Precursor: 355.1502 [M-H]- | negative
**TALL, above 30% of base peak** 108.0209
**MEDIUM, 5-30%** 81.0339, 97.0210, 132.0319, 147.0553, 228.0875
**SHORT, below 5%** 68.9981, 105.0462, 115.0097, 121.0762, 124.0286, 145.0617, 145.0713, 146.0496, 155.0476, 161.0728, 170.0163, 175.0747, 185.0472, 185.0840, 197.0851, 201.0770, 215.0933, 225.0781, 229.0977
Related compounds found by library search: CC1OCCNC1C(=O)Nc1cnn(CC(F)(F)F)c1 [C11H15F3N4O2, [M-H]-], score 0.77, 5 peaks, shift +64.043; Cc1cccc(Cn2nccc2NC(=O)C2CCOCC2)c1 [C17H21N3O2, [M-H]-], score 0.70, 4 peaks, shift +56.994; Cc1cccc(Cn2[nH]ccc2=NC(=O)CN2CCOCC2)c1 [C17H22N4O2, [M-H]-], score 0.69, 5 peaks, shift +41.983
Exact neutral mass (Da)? 356.1572
Which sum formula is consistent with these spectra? C15H19F3N6O
Which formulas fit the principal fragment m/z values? 228.0875 C11H10N5O-, 215.0933 C11H11N4O-, 147.0553 C8H7N2O-, 108.0209 C4H2N3O-, 81.0339 C5H5O-
Suggested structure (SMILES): Cc1c(C2CNCC2C(=O)Nc2cnn(CC(F)(F)F)c2)cnn1C
Which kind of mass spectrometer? Bruker timsTOF Pro 2
Collision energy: 60 eV
Collision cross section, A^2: 185.8
